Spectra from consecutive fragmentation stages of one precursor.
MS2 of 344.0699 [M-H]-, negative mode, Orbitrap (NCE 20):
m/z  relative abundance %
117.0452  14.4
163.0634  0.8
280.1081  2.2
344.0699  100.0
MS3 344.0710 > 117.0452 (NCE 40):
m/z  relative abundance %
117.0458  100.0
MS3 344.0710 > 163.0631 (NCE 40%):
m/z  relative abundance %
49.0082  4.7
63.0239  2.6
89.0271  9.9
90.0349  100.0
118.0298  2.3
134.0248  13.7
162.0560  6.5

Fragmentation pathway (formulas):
C16H14N3O4S- -(C9H9NO4S)-> C7H5N2-
C16H14N3O4S- -(C7H5N2O2S)-> C9H9NO2-
formula	C16H15N3O4S
smiles	c1ccnc2[nH]cc(S(=O)(=O)Nc3ccc(C(=O)OCC)cc3)c12
